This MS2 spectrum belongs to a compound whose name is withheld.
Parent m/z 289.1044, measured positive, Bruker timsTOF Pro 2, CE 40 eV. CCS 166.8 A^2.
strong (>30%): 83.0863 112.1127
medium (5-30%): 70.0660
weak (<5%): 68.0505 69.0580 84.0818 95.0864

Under [M+H]+, neutral M equals 289.1044 - 1.0073 = 288.0971 Da.
Accurate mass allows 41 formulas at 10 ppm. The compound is C12H20N2O2S2 (+1.7 ppm, 4 rings plus double bonds).
Candidate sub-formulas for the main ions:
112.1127 C7H14N+, loss of C5H7NO2S2
95.0864 C7H11+, loss of C5H10N2O2S2
83.0863 C6H11+, loss of C6H10N2O2S2
70.0660 C4H8N+, loss of C8H13NO2S2
The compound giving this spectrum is N-(3,3-dimethylpiperidin-4-yl)-4-methylthiophene-2-sulfonamide, C12H20N2O2S2, SMILES Cc1csc(S(=O)(=O)NC2CCNCC2(C)C)c1.
